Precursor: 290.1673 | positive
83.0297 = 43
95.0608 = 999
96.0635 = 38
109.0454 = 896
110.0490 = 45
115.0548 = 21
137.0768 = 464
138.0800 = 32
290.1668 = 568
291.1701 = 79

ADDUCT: [M+H]+
NEUTRAL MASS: 289.1590
CANDIDATE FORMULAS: C13H21F2N3O2 (-0.6 ppm), C14H25FNO2P (-2.3 ppm), C16H20FN3O (+3.4 ppm), C16H23N3S (-4.3 ppm), C13H24FN3OS (-8.3 ppm); 13 CHNOPSFCl formulas within 10 ppm
FORMULA: C16H20FN3O
SMILES: CN(Cc1nccn1C)C(=O)C(C)(C)c1ccccc1F
INSTRUMENT: Bruker timsTOF Pro 2
COLLISION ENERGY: stepped 20/40/60 eV
